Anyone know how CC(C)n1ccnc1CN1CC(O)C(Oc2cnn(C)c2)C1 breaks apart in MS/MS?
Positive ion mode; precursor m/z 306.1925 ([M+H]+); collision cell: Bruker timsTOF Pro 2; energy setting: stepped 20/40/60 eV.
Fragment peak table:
123.0925: 1.00 = C7H11N2+; 306.1930: 0.60 = C15H24N5O2+; 81.0456: 0.53 = C4H5N2+; 196.1090: 0.50 = C9H14N3O2+; 82.0659: 0.20 = C5H8N+; 98.0609: 0.05 = C5H8NO+; 99.0684: 0.03; 111.0923: 0.03 = C6H11N2+
CCS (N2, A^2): 174.3
